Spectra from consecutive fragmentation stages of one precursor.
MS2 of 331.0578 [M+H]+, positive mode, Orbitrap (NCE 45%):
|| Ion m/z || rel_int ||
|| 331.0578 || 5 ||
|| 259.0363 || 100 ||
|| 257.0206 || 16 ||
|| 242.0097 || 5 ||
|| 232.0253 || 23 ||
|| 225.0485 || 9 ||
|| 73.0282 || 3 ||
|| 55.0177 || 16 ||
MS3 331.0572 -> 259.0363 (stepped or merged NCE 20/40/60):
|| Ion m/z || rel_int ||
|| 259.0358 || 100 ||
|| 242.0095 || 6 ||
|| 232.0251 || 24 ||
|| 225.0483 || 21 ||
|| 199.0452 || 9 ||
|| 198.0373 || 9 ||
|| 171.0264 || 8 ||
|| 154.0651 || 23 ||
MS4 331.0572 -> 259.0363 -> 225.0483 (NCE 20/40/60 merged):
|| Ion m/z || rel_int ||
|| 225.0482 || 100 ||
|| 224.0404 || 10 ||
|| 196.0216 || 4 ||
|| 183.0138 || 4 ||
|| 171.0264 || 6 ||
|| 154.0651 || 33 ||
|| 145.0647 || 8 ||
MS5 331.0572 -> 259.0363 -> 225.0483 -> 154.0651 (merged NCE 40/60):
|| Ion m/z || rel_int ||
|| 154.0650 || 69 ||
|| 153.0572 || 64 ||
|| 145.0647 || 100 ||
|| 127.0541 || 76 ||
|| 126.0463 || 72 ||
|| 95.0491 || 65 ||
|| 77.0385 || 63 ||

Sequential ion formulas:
C16H15N2O2S2+ -(C3H4O2)-> C13H11N2S2+ -(H2S)-> C13H9N2S+
1. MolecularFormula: C16H14N2O2S2
2. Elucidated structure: OC(=O)CCSc1ncnc2scc(-c3ccc(C)cc3)c12
3. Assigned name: TTP 22
